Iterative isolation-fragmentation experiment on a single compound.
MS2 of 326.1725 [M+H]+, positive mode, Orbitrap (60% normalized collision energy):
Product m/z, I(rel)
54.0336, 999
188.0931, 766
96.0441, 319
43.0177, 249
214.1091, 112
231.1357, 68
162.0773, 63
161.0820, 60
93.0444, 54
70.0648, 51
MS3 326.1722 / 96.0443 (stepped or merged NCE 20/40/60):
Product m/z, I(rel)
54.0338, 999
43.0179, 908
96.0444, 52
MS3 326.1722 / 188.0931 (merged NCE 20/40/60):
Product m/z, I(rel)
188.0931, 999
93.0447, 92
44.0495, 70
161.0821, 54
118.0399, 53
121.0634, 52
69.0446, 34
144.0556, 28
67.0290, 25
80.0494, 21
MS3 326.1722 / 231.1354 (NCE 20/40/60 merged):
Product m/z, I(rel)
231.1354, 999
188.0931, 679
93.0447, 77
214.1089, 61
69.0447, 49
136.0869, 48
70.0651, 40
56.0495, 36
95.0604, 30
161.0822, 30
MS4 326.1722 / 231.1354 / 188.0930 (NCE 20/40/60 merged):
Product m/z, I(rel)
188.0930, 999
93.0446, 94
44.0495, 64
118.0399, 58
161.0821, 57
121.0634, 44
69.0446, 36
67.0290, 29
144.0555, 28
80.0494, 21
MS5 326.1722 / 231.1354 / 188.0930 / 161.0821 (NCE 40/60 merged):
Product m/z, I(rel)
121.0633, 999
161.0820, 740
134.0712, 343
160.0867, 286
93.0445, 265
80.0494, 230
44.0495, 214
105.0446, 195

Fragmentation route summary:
C16H20N7O+, minus C11H14N6 gives C5H6NO+
C16H20N7O+, minus C7H10N2O gives C9H10N5+
C16H20N7O+, minus C5H5NO gives C11H15N6+, minus C2H5N gives C9H10N5+, minus CHN gives C8H9N4+
What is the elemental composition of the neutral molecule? C16H19N7O. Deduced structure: Cc1oncc1CN1CCN(c2cc(-n3cccn3)ncn2)CC1.
